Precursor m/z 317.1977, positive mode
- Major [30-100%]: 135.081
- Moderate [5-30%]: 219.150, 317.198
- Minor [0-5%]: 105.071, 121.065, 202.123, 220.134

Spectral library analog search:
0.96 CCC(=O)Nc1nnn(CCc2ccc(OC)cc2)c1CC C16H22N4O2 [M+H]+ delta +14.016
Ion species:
[M+H]+
Molecular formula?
C17H24N4O2
Which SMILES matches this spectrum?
CCCC(=O)Nc1nnn(CCc2ccc(OC)cc2)c1CC
Which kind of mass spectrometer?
Bruker timsTOF Pro 2
Which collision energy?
20 eV
Collision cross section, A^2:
178.2
